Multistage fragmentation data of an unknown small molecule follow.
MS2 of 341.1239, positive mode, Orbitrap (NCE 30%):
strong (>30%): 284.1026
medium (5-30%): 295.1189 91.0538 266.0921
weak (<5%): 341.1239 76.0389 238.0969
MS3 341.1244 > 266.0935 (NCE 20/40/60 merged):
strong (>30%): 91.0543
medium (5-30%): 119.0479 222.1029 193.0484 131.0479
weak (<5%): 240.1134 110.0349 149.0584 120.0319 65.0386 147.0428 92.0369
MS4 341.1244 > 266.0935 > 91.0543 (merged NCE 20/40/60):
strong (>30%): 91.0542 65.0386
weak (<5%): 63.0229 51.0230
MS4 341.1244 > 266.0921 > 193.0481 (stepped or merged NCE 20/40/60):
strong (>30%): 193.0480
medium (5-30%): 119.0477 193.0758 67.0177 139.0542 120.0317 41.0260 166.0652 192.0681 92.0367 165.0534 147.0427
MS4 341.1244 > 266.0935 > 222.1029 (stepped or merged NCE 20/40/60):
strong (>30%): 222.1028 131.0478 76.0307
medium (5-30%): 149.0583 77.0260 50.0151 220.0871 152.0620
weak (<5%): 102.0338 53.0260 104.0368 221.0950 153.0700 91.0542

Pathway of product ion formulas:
C17H17N4O4+ -(C2H5NO2)-> C15H12N3O2+ -(C8H5N3O2)-> C7H7+
C17H17N4O4+ -(C2H5NO2)-> C15H12N3O2+ -(CO2)-> C14H12N3+
Name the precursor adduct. [M+H]+
Assigned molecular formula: C17H16N4O4
Structure, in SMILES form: n1c[nH]n2c(CCc3ccccc3)cc(=O)c(C(=O)NCC(=O)O)c12
Molecule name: Enarodustat
